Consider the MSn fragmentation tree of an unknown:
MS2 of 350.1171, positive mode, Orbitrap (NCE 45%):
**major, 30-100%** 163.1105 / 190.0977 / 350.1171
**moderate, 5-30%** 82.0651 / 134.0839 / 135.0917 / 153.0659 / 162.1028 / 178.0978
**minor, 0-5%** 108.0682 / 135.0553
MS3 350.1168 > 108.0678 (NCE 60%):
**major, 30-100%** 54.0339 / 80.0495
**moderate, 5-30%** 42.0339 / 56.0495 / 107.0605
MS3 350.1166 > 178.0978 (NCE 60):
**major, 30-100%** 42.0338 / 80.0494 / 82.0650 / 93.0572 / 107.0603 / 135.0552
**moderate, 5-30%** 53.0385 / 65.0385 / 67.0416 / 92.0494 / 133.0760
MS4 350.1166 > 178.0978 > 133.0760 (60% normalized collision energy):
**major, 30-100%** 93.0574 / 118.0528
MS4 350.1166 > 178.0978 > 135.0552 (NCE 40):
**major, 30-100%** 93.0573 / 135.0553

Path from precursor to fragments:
C16H20N3O4S+ -(C10H12NO4S)-> C6H8N2+
C16H20N3O4S+ -(C7H8O3S)-> C9H12N3O+ -(CH3NO)-> C8H9N2+
C16H20N3O4S+ -(C7H8O3S)-> C9H12N3O+ -(C2H5N)-> C7H7N2O+
1. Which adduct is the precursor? [M+H]+
2. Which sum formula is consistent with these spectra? C16H19N3O4S
3. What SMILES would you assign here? Cc1[nH]c(C2CCN(S(=O)(=O)c3ccccc3)CC2)nc1C(=O)O
